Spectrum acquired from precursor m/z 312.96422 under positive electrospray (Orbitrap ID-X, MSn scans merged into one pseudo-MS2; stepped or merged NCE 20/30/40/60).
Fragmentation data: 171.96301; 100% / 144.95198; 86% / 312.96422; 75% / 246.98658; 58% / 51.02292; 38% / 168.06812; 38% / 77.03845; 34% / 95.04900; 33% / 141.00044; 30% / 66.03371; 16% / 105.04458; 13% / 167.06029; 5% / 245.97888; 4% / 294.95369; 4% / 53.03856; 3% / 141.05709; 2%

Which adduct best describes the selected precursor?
[M+H]+
Anyone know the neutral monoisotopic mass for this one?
311.9568
Formula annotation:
C11H9BrN2O2S
Do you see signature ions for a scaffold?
77.03845 = phenyl
Top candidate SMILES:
O=S(=O)(Nc1ccc(Br)cn1)c1ccccc1
